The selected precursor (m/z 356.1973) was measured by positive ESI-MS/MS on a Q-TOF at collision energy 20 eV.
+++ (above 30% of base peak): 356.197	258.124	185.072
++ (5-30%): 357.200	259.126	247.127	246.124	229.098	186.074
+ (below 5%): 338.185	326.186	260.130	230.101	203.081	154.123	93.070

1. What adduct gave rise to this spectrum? [M+H]+
2. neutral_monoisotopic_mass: 355.1896
3. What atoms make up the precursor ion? C20H26N3O3+
4. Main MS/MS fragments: 338.185 C20H24N3O2+, 258.124 C14H16N3O2+, 246.124 C13H16N3O2+, 229.098 C13H13N2O2+, 185.072 C11H9N2O+
5. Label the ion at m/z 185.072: C11H9N2O+
6. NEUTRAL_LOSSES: H2O (water) to 338.185
7. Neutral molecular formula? C20H25N3O3
8. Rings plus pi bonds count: 10
9. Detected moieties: amide; benzene ring; pyrazole
10. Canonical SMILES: Cc1cc(C(=O)N2CCOC3(CCOCC3)CC2)ccc1-n1cccn1
